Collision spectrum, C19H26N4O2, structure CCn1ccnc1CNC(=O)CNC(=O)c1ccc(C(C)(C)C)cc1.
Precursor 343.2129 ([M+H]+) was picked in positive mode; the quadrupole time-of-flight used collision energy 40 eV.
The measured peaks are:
81.0456/0.04 (C4H5N2+)|105.0703/0.02|
109.0764/0.58 (C6H9N2+)|126.1029/0.04 (C6H12N3+)|
133.1017/0.03 (C10H13+)|146.0731/0.06 (C8H8N3+)|
161.0968/1.00 (C11H13O+)
CCS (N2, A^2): 191.8
